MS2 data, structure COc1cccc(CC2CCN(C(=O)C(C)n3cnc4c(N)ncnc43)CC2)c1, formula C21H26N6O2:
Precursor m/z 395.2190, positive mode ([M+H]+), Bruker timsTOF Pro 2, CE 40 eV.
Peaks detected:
82.066/23 <C5H8N+>; 110.097/4 <C7H12N+>; 121.066/4 <C8H9O+>; 136.063/50 <C5H6N5+>; 159.081/19 <C11H11O+>; 161.097/7 <C11H13O+>; 162.078/64 <C7H8N5+>; 175.113/3 <C12H15O+>; 187.112/10 <C13H15O+>; 190.073/6 <C8H8N5O+>; 204.139/68 <C13H18NO+>; 206.155/21 <C13H20NO+>; 232.170/100 <C15H22NO+>; 260.165/14 <C16H22NO2+>; 395.221/34 <C21H27N6O2+>
CCS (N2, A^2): 186.1
